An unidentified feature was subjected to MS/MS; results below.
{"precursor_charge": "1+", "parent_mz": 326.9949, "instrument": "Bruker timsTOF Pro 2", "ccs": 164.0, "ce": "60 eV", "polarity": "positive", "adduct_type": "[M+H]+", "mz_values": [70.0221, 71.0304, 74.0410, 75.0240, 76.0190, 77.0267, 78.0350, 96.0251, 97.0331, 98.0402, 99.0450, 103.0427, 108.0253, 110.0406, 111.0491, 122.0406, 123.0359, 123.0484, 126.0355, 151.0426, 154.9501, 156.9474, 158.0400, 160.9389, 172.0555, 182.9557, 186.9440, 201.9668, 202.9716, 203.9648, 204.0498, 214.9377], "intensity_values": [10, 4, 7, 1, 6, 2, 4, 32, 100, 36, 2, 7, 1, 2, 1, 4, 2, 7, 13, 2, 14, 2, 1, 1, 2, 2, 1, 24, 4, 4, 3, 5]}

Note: [M+H]+ assumed; M = 326.9949 - 1.0073 = 325.9876 Da.
Elemental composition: C13H9BrF2N2O, +3.0 ppm, RDBE 9.
Fragment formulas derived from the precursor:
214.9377 C7H3BrFNO+, loss of C6H7FN
126.0355 C6H5FNO+, loss of C7H5BrFN
123.0484 C7H6FN+, loss of C6H4BrFNO
Which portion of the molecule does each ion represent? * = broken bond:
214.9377 *C(=O)N(*)c1ccc(Br)cc1F
126.0355 *C(=O)c1cncc(F)c1
123.0484 *c1ccc(N(*)C)c(F)c1
Here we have N-(4-bromo-2-fluorophenyl)-5-fluoro-N-methylpyridine-3-carboxamide, C13H9BrF2N2O, whose SMILES is CN(C(=O)c1cncc(F)c1)c1ccc(Br)cc1F.
